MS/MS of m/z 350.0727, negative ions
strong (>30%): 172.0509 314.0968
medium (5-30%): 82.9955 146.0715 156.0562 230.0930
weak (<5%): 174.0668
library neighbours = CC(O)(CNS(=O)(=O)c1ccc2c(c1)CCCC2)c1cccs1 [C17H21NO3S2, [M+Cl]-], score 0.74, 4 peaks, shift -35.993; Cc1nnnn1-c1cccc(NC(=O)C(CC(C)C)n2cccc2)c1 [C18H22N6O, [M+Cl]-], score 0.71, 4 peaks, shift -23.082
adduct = [M+Cl]-
formula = C16H17N3O2S
fragments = 314.0968 C16H16N3O2S-, 230.0930 C12H12N3O2-, 174.0668 C9H8N3O-, 172.0509 C9H6N3O-, 156.0562 C9H6N3-, 146.0715 C8H8N3-, 82.9955 C4H3S-
groups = ketone; alcohol; benzene ring; thiophene; imidazole
name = 2-{2-[(3-hydroxypropyl)amino]-1H-benzimidazol-1-yl}-1-(2-thienyl)ethanone
smiles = O=C(Cn1c(NCCCO)nc2ccccc21)c1cccs1
instrument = Orbitrap ID-X
collision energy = stepped or merged NCE 15/20/60
